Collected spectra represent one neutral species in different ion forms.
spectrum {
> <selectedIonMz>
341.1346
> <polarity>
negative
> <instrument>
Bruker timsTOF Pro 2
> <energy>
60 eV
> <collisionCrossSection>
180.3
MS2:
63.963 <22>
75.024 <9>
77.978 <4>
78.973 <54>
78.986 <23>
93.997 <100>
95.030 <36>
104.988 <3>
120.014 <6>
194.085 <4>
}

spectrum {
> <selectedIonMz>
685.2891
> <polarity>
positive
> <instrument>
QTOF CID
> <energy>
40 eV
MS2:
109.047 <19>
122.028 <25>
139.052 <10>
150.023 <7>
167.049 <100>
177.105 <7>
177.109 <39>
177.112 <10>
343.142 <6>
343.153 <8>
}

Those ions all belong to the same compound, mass 342.1419 from 341.1346 as [M-H]-, 342.1409 from 685.2891 as [2M+H]+.
- What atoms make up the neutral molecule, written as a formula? C16H23FN2O3S
- Label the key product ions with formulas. from the [M-H]- precursor, 95.030 C6H4F-; 93.997 CH4NO2S-; 78.986 CH3O2S-; 78.973 HNO2S-; 63.963 O2S-
- Putative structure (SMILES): CC(NS(C)(=O)=O)C(=O)NC(c1cccc(F)c1)C1CCCC1
- Name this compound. N-[cyclopentyl(3-fluorophenyl)methyl]-2-methanesulfonamidopropanamide
